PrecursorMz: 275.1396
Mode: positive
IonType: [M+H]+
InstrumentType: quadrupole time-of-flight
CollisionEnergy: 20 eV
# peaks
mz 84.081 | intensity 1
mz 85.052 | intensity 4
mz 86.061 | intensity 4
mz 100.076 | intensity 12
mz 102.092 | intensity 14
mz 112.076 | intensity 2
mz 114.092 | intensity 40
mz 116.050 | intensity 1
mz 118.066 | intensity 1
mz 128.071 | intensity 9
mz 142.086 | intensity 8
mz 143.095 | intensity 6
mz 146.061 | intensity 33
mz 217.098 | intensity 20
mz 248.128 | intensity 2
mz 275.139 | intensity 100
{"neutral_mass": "274.1317", "precursor_ion": "C15H19N2O3+", "fragments": "217.098 C12H13N2O2+, 146.061 C9H8NO+, 114.092 C6H12NO+", "diagnostic_ions": "100.076 = methylene-morpholinium", "formula": "C15H18N2O3", "rdbe": "8", "groups": "amide; nitrile; benzene ring; morpholine", "smiles": "CC1COCCN1C(=O)COc1ccc(CC#N)cc1"}
